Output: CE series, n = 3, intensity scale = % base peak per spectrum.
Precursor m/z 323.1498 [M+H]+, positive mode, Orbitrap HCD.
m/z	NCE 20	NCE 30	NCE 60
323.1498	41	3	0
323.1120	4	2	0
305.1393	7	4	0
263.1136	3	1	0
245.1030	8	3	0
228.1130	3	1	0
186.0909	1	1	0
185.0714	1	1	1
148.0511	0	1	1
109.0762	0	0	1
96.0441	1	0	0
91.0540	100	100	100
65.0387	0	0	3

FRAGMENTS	91.0540 C7H7+
FORMULA	C18H18N4O2
SMILES	O=C1CC(Cn2ccn3nccc3c2=O)CN1Cc1ccccc1
